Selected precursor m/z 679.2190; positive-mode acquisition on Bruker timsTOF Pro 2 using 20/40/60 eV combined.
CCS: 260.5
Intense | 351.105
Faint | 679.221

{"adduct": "[2M+Na]+", "formula": "C14H15F3N4O2"}
